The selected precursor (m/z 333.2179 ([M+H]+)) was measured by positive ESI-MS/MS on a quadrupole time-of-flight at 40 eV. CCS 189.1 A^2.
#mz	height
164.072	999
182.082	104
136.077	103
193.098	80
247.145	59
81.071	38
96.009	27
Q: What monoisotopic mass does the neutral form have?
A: 332.2100
Q: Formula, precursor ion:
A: C19H29N2O3+
Q: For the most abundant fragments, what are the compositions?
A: 193.098 C10H13N2O2+; 164.072 C9H10NO2+; 136.077 C8H10NO+
Q: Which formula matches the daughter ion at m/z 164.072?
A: C9H10NO2+
Q: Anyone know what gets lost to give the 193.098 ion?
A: C9H16O
Q: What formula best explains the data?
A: C19H28N2O3
Q: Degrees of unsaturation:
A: 7
Q: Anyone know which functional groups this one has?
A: amide; piperidine
Q: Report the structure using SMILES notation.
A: O=C(c1coc(C2CCCC2)n1)N1CCC(OC2CCCC2)CC1
Q: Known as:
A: 1-(2-cyclopentyl-1,3-oxazole-4-carbonyl)-4-(cyclopentyloxy)piperidine
